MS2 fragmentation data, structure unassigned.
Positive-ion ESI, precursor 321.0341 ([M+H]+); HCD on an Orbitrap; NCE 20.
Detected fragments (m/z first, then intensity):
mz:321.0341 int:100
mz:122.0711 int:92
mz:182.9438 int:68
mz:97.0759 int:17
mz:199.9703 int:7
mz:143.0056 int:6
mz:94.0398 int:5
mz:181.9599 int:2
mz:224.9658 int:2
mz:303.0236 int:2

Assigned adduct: [M+H]+. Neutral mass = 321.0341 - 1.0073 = 320.0268 Da.
Allowing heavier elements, C13H13BrN4O fits at -1.4 ppm (RDBE 9).
Fragment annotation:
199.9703 C7H7BrNO+, loss of C6H7N3
182.9438 C7H4BrO+, loss of C6H10N4
122.0711 C6H8N3+, loss of C7H6BrNO
97.0759 C5H9N2+, loss of C8H5BrN2O
94.0398 C4H4N3+, loss of C9H10BrNO
We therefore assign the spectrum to C(=O)(NN=Cc1cnn(CC)c1)c1ccc(Br)cc1, a compound of formula C13H13BrN4O.
